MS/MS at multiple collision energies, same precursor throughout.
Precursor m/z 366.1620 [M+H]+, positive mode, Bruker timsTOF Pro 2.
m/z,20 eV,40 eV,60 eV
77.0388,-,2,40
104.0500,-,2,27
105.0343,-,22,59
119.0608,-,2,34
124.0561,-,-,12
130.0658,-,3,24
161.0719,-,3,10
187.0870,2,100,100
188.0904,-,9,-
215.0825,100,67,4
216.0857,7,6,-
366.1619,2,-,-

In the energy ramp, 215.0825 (C12H11N2O2+) starts as the base peak and 187.0870 (C11H11N2O+) ends as it.
State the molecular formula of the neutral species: C21H20FN3O2. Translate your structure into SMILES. C1Cc2ccc(F)cc2N(C(=O)CCCc2nnc(-c3ccccc3)o2)C1. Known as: 1-(7-fluoro-1,2,3,4-tetrahydroquinolin-1-yl)-4-(5-phenyl-1,3,4-oxadiazol-2-yl)butan-1-one.
